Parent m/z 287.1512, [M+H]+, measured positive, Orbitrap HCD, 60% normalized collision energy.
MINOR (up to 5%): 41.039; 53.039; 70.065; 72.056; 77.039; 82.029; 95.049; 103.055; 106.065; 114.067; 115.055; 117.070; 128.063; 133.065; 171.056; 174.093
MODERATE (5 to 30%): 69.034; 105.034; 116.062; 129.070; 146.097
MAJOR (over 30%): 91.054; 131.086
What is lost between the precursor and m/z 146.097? C5H7N3O2. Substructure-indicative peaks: 91.054 = benzyl/tropylium. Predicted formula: C15H18N4O2. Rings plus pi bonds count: 9. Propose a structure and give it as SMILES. Cc1nc(CNC(=O)N2CCCC2c2ccccc2)no1.
